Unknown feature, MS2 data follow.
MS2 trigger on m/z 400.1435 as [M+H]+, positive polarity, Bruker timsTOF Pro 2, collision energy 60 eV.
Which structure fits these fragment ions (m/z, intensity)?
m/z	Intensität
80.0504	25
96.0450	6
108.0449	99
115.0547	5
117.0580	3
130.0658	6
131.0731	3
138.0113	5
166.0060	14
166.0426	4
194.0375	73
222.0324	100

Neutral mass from [M+H]+: 400.1435 - 1.0073 = 399.1362 Da.
Taking C21H22ClN3O3 from the 136 candidates at 10 ppm (+3.1 ppm error, RDBE 12).
Proposed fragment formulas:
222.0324 C11H9ClNO2+, loss of C10H14N2O
194.0375 C10H9ClNO+, loss of C11H14N2O2
166.0426 C9H9ClN+, loss of C12H14N2O3
166.0060 C8H5ClNO+, loss of C13H18N2O2
138.0113 C7H5ClN+, loss of C14H18N2O3
130.0658 C9H8N+, loss of C12H15ClN2O3
108.0449 C6H6NO+, loss of C15H17ClN2O2
96.0450 C5H6NO+, loss of C16H17ClN2O2
80.0504 C5H6N+, loss of C16H17ClN2O3
Possible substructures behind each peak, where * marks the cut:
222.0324 *C(=O)c1cc(N2CCCC2=O)ccc1Cl
194.0375 *c1cc(N2CCCC2=O)ccc1Cl
166.0060 *CNC(=O)c1cc(*)ccc1Cl
96.0450 *Oc1ccc(*)cn1
ID: O=C(NCc1ccc(OCC2CC2)nc1)c1cc(N2CCCC2=O)ccc1Cl  FORMULA: C21H22ClN3O3
